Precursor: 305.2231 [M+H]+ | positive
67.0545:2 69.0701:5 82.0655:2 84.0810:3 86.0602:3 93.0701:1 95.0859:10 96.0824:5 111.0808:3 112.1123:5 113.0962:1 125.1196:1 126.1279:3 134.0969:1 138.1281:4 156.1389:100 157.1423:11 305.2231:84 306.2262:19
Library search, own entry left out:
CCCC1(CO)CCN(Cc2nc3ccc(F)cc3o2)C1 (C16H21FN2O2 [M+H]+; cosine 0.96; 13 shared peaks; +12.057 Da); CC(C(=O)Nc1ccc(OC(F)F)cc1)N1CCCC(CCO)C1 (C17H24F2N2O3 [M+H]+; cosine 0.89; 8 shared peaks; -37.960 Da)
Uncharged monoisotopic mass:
304.2151
Candidate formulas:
C18H28N2O2 (+2.5 ppm), C17H33ClO2 (-3.6 ppm), C13H29ClN6 (+5.3 ppm); 9 CHNOPSFCl formulas within 10 ppm
Formula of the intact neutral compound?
C18H28N2O2
Annotated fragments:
156.1389 C9H18NO+; 138.1281 C9H16N+; 126.1279 C8H16N+; 112.1123 C7H14N+; 96.0824 C6H10N+; 95.0859 C7H11+; 86.0602 C4H8NO+; 69.0701 C5H9+
Any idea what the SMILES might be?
CCCC1(CO)CCN(CC(=O)Nc2cccc(CC)c2)C1
Which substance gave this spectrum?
N-(3-ethylphenyl)-2-[3-(hydroxymethyl)-3-propylpyrrolidin-1-yl]acetamide
Instrument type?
Bruker timsTOF Pro 2
Energy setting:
20/40/60 eV combined
Collision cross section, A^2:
182.4
